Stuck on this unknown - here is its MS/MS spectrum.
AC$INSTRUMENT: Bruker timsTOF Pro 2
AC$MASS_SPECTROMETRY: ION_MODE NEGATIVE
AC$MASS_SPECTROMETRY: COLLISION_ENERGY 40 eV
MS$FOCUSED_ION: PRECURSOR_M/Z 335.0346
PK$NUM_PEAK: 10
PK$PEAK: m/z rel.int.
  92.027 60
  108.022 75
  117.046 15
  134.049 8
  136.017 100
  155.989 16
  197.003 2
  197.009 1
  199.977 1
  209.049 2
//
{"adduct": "[M-H]-", "formula": "C14H12N2O6S", "smiles": "c1(NS(=O)(=O)c2ccc(O)c(C(=O)O)c2)ccccc1C(N)=O"}
